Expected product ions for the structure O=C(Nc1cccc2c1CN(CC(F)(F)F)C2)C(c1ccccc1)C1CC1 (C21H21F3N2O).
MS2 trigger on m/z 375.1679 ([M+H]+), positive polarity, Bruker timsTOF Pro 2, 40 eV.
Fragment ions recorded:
91.0542	100	C7H7+
215.0791	94	C10H10F3N2+
243.0747	92	C11H10F3N2O+
131.0856	81	C10H11+
216.0629	32
120.0810	17	C8H10N+
222.0946	13
134.0592	13	C8H8NO+
214.0738	12
216.0783	12
146.0955	11	C10H12N+
236.1466	10
CCS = 189.8
